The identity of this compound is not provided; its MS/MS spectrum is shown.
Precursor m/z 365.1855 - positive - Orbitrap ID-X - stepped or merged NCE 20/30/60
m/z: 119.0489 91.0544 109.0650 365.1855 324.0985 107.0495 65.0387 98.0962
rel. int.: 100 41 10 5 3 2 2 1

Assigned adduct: [M+H]+. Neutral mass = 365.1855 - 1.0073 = 364.1782 Da.
We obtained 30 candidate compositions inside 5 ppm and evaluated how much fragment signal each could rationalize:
C12H22F2N8O3 -0.2 ppm, 98%
C17H25ClN6O +1.1 ppm, 98%
C22H24N2O3 -1.3 ppm, 98%
C16H25N6O2P +1.5 ppm, 98%
Coverage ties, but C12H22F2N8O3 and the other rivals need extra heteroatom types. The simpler C22H24N2O3 is right (-1.3 ppm; RDBE 12).
Given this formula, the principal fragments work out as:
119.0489 C8H7O+, loss of C14H18N2O2
109.0650 C7H9O+, loss of C15H16N2O2
91.0544 C7H7+, loss of C15H18N2O3; benzyl/tropylium
We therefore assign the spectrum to Cc1ccccc1C(=O)NC1CCN(C(=O)C2COc3ccccc32)CC1, a compound of formula C22H24N2O3.
